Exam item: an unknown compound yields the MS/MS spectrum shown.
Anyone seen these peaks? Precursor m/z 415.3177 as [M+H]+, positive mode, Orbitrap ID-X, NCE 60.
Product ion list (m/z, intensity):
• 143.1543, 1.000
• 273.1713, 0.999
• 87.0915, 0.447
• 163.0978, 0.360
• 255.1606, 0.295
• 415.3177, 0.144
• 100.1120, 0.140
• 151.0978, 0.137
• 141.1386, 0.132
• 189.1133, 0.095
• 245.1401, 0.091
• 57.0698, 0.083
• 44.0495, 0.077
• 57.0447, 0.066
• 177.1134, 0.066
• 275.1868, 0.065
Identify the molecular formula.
C23H38N6O
Structure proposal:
CC(C)CN1CCN(C(=O)CCC2CCN(c3cc(NC4CC4)ncn3)CC2)CC1
